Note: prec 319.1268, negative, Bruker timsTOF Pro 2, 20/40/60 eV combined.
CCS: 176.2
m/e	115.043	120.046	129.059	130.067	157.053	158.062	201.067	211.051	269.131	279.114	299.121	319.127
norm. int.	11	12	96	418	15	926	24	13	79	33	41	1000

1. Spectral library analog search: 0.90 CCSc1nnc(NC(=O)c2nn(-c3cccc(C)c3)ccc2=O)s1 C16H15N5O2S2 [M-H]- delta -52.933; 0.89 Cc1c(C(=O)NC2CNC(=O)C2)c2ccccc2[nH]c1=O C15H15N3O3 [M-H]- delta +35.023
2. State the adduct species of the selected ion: [M-H]-
3. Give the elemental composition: C17H18F2N2O2
4. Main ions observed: 269.131 C16H17N2O2-; 130.067 C6H9FNO-; 129.059 C9H7N-
5. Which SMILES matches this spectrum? C1(F)(F)C(CNC(=O)c2c(C)c(=O)[nH]c3ccccc23)C1(C)C
6. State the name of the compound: N-[(2,2-difluoro-3,3-dimethylcyclopropyl)methyl]-3-methyl-2-oxo-1,2-dihydroquinoline-4-carboxamide
